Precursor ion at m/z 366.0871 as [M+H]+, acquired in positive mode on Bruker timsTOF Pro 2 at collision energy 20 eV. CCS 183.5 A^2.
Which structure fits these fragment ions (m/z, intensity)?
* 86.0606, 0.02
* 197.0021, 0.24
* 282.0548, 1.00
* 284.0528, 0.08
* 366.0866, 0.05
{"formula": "C14H15N5O5S", "smiles": "Cc1noc(C2CC(O)CN2S(=O)(=O)c2ccc3[nH]c(=O)[nH]c3c2)n1"}
